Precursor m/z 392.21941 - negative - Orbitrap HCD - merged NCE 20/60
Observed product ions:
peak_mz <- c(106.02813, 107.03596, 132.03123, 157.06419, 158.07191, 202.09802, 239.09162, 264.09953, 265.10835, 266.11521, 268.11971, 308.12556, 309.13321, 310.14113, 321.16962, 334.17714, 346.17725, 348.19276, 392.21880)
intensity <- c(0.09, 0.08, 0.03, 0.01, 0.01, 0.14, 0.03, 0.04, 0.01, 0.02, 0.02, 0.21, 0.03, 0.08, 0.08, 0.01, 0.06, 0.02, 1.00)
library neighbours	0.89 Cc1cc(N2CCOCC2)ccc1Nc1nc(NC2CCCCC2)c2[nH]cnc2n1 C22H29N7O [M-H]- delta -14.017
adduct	[M-H]-
formula	C21H27N7O
precursor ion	C21H26N7O-
fragments	346.17725 C19H20N7-, 310.14113 C15H16N7O-, 308.12556 C15H14N7O-
class	Organoheterocyclic compounds > Oxazinanes > Morpholines
groups	aniline nitrogen; benzene ring; morpholine; imidazole; pyrimidine
name	Reversine
smiles	n1c[nH]c2c(NC3CCCCC3)nc(Nc3ccc(N4CCOCC4)cc3)nc12
